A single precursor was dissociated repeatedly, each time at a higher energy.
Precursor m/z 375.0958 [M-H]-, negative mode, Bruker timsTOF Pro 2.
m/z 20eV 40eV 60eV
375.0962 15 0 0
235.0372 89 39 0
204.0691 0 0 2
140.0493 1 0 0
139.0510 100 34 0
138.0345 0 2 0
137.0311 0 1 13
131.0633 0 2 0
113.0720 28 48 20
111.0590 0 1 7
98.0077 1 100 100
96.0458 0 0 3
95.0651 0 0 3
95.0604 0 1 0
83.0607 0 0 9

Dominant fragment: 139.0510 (C6H7N2O2-) at low energy, 98.0077 (C4H4NS-) at high energy.
Question: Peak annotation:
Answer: 235.0372 C11H11N2S2-, 139.0510 C6H7N2O2-, 137.0311 C7H7NS-, 113.0720 C5H9N2O-, 98.0077 C4H4NS-
Question: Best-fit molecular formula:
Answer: C17H20N4O2S2
Question: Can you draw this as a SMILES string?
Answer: Cc1csc(Sc2ccc(NC(=O)NC3CCCNC3=O)c(C)c2)n1
Question: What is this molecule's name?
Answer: 3-{2-methyl-4-[(4-methyl-1,3-thiazol-2-yl)sulfanyl]phenyl}-1-(2-oxopiperidin-3-yl)urea
